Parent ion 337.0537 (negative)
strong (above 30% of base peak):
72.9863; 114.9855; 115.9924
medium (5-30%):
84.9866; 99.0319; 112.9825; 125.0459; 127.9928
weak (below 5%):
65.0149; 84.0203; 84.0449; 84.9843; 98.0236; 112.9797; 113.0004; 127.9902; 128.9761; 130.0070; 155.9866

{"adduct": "[M-H]-", "neutral_mass": "338.0604", "formula": "C14H15ClN4O2S", "groups": "amide, thioether, benzene ring, aryl chloride", "smiles": "O=C(CSc1n[nH]c(=O)[nH]1)NC1CC(c2cccc(Cl)c2)C1", "name": "N-[3-(3-chlorophenyl)cyclobutyl]-2-[(5-oxo-4,5-dihydro-1H-1,2,4-triazol-3-yl)sulfanyl]acetamide", "instrument": "Bruker timsTOF Pro 2", "collision_energy": "60 eV", "ccs": "178.0"}
